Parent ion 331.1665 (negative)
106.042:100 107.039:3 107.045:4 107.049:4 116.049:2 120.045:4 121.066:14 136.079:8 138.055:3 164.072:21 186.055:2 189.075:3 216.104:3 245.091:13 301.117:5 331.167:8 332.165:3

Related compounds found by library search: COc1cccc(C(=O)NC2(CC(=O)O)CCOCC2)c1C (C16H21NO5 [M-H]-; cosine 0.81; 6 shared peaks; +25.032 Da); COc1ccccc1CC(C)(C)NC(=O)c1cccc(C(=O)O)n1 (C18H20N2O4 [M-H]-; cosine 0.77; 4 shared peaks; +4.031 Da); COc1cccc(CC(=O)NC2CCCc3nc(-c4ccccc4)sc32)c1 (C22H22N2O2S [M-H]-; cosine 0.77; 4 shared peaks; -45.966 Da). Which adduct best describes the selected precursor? [M-H]-. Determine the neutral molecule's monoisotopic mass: 332.1736. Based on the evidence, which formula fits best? C18H24N2O4. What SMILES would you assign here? COc1cccc(C(=O)NC2CCC(=O)NC2C2CCCO2)c1C. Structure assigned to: 3-methoxy-2-methyl-N-[(2S,3S)-6-oxo-2-(oxolan-2-yl)piperidin-3-yl]benzamide. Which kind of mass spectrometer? Bruker timsTOF Pro 2. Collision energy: 40 eV. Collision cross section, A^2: 184.8.
